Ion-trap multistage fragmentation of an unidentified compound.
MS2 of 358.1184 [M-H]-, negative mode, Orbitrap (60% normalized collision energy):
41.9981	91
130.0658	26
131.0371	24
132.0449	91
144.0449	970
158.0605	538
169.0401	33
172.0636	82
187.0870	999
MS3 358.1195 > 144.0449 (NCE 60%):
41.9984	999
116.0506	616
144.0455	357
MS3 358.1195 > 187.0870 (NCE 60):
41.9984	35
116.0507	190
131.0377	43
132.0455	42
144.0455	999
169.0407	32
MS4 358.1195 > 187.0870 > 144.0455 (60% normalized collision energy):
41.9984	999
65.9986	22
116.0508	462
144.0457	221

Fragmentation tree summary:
C21H16N3O3- -(C12H10N2O2)-> C9H6NO-
C21H16N3O3- -(C10H5NO2)-> C11H11N2O- -(C2H5N)-> C9H6NO-
Formula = C21H17N3O3
Smiles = O=C(c1c[nH]c(=O)c2ccccc12)N1CCC2(C1)C(=O)Nc1ccccc12
